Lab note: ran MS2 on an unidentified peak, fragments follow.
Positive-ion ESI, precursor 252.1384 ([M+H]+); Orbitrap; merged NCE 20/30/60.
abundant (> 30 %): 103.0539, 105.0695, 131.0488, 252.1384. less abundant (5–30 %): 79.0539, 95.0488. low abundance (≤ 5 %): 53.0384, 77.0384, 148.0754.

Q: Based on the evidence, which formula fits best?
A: C17H17NO
Q: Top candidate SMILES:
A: O=C(C=Cc1ccccc1)NCCc1ccccc1
Q: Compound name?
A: N-Phenethylcinnamamide
